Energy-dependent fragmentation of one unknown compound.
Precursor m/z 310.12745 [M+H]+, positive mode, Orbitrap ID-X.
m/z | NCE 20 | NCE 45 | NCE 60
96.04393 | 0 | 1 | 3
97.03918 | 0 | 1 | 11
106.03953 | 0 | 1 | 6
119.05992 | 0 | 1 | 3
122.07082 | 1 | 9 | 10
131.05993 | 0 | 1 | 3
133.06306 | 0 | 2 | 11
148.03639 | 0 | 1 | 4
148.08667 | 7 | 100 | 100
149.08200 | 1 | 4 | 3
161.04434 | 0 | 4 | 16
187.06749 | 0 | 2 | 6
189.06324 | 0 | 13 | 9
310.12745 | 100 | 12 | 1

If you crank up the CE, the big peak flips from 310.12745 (C14H15F3N5+) to 148.08667 (C8H10N3+).
1. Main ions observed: 189.06324 C8H8F3N2+; 148.08667 C8H10N3+; 133.06306 C7H7N3+
2. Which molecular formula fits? C14H14F3N5
3. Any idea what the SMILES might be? FC(F)(F)c1cc(N2CCN(c3ncccn3)CC2)ccn1
4. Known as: 2-{4-[2-(trifluoromethyl)pyridin-4-yl]piperazin-1-yl}pyrimidine
